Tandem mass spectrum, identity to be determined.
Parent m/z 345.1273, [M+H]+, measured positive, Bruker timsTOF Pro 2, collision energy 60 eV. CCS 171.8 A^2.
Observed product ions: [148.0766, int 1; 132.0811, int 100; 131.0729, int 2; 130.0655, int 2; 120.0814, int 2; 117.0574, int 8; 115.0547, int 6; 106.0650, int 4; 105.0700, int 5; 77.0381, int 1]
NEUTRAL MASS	344.1195
PRECURSOR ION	C18H21N2O3S+
FORMULA	C18H20N2O3S
RDBE	10
SMILES	c1(S(=O)(=O)Nc2ccc3c(c2)CCC3)ccc(C)c(NC(C)=O)c1
